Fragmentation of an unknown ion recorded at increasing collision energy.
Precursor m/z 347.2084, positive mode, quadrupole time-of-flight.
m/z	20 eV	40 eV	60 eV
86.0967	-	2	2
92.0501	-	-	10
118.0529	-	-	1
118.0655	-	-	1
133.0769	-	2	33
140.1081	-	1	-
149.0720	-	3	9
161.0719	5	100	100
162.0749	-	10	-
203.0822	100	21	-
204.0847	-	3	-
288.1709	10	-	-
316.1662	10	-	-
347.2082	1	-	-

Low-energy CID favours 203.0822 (C11H11N2O2+), whereas high-energy CID favours 161.0719 (C9H9N2O+).
Anyone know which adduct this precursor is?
[M+H]+
Can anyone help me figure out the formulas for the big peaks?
316.1662 C17H22N3O3+; 203.0822 C11H11N2O2+; 161.0719 C9H9N2O+; 133.0769 C8H9N2+
MolecularFormula:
C18H26N4O3
Elucidated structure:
CNC(=O)C(CC(C)C)NC(=O)CCn1c(=O)n(C)c2ccccc21
